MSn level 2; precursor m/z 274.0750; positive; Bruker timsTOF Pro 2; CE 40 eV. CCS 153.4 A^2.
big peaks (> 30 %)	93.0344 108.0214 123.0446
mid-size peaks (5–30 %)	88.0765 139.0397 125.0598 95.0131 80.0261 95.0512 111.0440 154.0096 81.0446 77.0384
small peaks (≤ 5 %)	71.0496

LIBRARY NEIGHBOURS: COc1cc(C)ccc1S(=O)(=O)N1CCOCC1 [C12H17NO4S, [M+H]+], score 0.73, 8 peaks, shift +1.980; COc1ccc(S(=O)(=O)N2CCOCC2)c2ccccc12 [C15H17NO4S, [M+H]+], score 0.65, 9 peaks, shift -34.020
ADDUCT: [M+H]+
FORMULA: C11H15NO5S
PRECURSOR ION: C11H16NO5S+
FRAGMENTS: 123.0446 C7H7O2+; 108.0214 C6H4O2+; 93.0344 C6H5O+
DIAGNOSTIC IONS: 77.0384 = phenyl
SMILES: COc1cccc(O)c1S(=O)(=O)NC1CCOC1
